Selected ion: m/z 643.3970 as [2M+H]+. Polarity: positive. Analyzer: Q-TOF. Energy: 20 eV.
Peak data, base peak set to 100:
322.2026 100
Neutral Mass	321.1940
Formula	C18H27NO4
Rdbe	6
